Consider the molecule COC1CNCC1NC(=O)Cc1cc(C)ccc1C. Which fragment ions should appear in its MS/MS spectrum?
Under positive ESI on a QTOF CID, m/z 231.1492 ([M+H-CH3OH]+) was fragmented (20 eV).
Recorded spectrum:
over 30%: [231.150 [C14H19N2O+] 119.087 [C9H11+]]
5 to 30%: [164.110 [C10H14NO+] 98.060 [C5H8NO+] 68.050 [C4H6N+]]
